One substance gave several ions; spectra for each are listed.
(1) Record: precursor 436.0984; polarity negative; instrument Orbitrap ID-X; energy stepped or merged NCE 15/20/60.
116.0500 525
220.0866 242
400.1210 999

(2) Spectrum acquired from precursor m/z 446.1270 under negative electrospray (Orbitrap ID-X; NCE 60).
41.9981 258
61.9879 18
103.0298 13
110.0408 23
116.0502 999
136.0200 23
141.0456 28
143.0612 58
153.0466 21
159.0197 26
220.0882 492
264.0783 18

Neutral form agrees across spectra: 401.1290 from 436.0984 as [M+Cl]-; 401.1288 from 446.1270 as [M+HCOO]-.
Composition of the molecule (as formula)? C22H16FN5O2
Determine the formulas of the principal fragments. from the [M+Cl]- precursor, 400.1210 C22H15FN5O2-
Candidate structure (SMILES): NC(=O)c1cc(NC(=O)c2cn(-c3ccccc3)nc2-c2ccncc2)ccc1F
